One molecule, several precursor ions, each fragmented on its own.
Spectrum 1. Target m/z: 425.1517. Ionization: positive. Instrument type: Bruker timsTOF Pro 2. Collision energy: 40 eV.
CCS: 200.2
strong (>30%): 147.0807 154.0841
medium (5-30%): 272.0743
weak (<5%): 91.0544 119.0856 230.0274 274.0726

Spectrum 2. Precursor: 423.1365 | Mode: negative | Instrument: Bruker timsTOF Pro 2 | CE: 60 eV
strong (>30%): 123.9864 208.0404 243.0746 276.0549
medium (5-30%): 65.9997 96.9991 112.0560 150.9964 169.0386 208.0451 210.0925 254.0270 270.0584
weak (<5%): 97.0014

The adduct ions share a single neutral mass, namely 424.1444 from 425.1517 as [M+H]+; 424.1438 from 423.1365 as [M-H]-.
Question: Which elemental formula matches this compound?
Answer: C21H23F3N2O2S
Question: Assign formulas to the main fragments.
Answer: from the [M-H]- precursor, 276.0549 C11H11F3N2OS-; 254.0270 C14H8NO2S-; 150.9964 C6H3N2OS-; 123.9864 C5H2NOS-; 96.9991 C4H3NS-
Question: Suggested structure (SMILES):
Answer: CC(C)c1ccc(C(=O)Nc2sccc2C(=O)N2CCCC(C(F)(F)F)C2)cc1
